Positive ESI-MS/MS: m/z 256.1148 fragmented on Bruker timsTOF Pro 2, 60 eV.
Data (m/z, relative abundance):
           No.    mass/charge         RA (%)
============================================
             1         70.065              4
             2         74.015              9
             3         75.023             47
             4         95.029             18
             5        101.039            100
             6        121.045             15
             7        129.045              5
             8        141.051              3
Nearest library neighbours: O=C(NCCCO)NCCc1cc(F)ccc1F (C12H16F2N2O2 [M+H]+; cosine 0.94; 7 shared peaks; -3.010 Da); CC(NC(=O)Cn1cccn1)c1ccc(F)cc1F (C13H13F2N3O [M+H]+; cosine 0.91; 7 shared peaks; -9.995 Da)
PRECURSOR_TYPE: [M+H]+
exact_mass_neutral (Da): 255.1071
Candidate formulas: C8H21N3O2S2 (0.0 ppm), C13H15F2NO2 (+1.7 ppm), C8H13N7O3 (-1.8 ppm), C10H16F3NO3 (-2.8 ppm), C9H22NO3PS (+6.8 ppm); 15 CHNOPSFCl formulas within 10 ppm
Formula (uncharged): C13H15F2NO2
Which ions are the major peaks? 121.045 C8H6F+; 101.039 C8H5+; 95.029 C6H4F+; 75.023 C6H3+; 74.015 C6H2+; 70.065 C4H8N+
Please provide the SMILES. CC(c1cc(F)ccc1F)N1CCC(C(=O)O)C1
